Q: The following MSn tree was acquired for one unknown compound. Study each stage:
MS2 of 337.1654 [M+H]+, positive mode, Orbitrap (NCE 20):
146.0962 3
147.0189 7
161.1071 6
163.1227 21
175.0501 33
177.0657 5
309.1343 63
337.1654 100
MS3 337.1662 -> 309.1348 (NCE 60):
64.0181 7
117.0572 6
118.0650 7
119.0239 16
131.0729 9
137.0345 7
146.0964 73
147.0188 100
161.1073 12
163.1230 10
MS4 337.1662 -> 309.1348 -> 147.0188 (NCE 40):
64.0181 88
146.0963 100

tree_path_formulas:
C19H21N4O2+ -(C2H4)-> C17H17N4O2+ -(C10H14N2)-> C7H3N2O2+
{"formula": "C19H20N4O2", "smiles": "CCc1noc2ncc(C(=O)N3CCC(c4ccccn4)CC3)cc12"}
